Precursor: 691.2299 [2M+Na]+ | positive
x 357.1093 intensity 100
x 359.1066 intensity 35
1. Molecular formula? C16H19ClN4O2
2. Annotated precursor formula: C32H38Cl2N8NaO4+
3. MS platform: Bruker timsTOF Pro 2
4. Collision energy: 40 eV
5. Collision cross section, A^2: 257.2
